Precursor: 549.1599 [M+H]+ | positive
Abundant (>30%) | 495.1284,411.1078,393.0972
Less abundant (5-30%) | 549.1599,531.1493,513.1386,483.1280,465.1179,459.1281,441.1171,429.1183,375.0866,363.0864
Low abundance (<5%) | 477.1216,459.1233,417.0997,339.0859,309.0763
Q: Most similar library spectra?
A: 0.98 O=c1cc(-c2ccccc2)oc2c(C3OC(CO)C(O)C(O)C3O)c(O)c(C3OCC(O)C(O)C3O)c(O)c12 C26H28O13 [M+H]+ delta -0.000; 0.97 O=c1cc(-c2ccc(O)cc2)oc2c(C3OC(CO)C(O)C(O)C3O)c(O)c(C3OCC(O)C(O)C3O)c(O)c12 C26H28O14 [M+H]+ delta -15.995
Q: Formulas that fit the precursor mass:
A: C20H35ClFN2O8PS (+0.4 ppm), C26H28O13 (-0.7 ppm), C22H39Cl2O7PS (-0.9 ppm), C17H34ClFO16 (+1.2 ppm), C15H35F2N4O9PS2 (-4.5 ppm); 340 CHNOPSFCl formulas within 5 ppm
Q: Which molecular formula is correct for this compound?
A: C26H28O13
Q: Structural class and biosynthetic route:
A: Shikimates and Phenylpropanoids > Flavonoids
Q: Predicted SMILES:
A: O=c1cc(-c2ccccc2)oc2c(C3OCC(O)C(O)C3O)c(O)c(C3OC(CO)C(O)C(O)C3O)c(O)c12
Q: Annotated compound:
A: Chrysin 6-C-glucoside 8-C-arabinoside
Q: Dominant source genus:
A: Scutellaria
Q: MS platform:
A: Orbitrap ID-X
Q: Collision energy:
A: NCE 20%
